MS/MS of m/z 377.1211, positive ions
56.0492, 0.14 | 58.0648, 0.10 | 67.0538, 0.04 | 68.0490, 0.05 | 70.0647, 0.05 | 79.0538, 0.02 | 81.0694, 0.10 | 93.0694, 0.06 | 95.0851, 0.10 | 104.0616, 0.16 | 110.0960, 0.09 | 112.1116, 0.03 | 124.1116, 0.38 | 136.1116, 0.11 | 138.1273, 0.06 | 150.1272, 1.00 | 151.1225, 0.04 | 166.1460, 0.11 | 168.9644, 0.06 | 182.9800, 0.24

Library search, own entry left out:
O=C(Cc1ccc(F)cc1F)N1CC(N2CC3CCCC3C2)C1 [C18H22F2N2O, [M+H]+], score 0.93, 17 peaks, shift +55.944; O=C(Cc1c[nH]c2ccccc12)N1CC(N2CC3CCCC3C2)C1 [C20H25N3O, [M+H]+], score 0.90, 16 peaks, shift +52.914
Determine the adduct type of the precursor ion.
[M+H]+
Which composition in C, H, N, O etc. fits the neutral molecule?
C19H25BrN2O
What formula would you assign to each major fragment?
182.9800 C8H8Br+; 150.1272 C10H16N+; 124.1116 C8H14N+; 104.0616 C8H8+; 56.0492 C3H6N+
Structural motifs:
amide; tertiary amine; benzene ring; pyrrolidine; aryl bromide
Structure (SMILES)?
O=C(CCc1ccccc1Br)N1CC(N2CC3CCCC3C2)C1
Which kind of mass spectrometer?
Orbitrap ID-X
Collision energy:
NCE 60
